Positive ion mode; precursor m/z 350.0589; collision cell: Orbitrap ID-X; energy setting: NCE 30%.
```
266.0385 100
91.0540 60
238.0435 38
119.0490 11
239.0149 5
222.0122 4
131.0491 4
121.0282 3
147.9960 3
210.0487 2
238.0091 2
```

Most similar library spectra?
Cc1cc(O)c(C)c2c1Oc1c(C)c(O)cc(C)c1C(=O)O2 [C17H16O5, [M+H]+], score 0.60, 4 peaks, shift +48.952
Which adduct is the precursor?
[M+H]+
Possible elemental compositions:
C17H13ClFNO4 (-0.3 ppm), C16H5F2N7O (-2.1 ppm), C9H19NO9S2 (+4.3 ppm); 55 CHNOPSFCl formulas within 5 ppm
Formula:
C17H13ClFNO4
Identify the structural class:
Benzene and substituted derivatives / 2-phenoxypropionic acid esters
Any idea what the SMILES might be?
C#CCOC(=O)C(C)Oc1ccc(Oc2ncc(Cl)cc2F)cc1
Substance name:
Clodinafop-Propargyl
